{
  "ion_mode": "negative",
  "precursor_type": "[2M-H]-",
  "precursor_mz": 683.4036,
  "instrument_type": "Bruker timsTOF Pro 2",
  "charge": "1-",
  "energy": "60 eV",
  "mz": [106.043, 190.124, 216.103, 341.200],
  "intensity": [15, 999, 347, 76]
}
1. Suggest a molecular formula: C19H26N4O2
2. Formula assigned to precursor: C38H51N8O4-
3. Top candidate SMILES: Cc1nn(C)c(C)c1NC(=O)N1CCCCC1Cc1ccc(O)cc1
